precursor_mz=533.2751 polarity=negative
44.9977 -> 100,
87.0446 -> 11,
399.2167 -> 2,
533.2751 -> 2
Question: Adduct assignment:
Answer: [M+HCOO]-
Question: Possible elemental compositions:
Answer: C24H44F4OS2 (-0.2 ppm), C28H40O7 (-1.0 ppm), C18H41FN6O6S (-4.8 ppm); 76 CHNOPSFCl formulas within 5 ppm
Question: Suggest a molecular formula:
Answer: C28H40O7
Question: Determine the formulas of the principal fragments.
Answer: 87.0446 C4H7O2-; 44.9977 CHO2-
Question: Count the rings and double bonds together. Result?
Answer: 9
Question: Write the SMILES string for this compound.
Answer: CCCC(=O)OC1(C(=O)COC(=O)CC)CCC2C3CCC4=CC(=O)CCC4(C)C3C(O)CC21C
Question: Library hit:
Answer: Hydrocortisone buteprate
Question: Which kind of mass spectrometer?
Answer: Orbitrap ID-X
Question: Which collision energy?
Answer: 15% (normalized)
